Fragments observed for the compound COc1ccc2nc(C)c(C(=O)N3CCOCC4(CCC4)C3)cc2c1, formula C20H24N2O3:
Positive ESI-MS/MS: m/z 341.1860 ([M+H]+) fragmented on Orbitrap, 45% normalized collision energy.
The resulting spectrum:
172.0759: 38% (C11H10NO+), 174.0915: 2% (C11H12NO+), 200.0709: 45% (C12H10NO2+), 202.0865: 100% (C12H12NO2+), 313.1553: 12% (C18H21N2O3+), 341.1861: 12% (C20H25N2O3+)
